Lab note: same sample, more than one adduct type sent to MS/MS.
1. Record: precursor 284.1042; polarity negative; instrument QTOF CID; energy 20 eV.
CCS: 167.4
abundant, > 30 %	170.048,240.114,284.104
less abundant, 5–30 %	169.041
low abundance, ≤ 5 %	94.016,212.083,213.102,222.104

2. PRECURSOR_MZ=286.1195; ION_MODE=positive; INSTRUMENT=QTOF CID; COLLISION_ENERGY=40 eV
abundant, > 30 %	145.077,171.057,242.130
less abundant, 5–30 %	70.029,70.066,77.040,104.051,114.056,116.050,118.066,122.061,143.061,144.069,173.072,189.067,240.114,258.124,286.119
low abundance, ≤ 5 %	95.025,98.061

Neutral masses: 285.1115 from 284.1042 as [M-H]-, 285.1122 from 286.1195 as [M+H]+.
formula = C15H15N3O3
fragments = from the [M+H]+ precursor, 258.124 C14H16N3O2+; 242.130 C14H16N3O+; 173.072 C10H9N2O+; 171.057 C10H7N2O+; 145.077 C9H9N2+
smiles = O=C(O)C1CCCN1C(=O)c1cncn1-c1ccccc1
name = 1-(1-phenyl-1H-imidazole-5-carbonyl)pyrrolidine-2-carboxylic acid
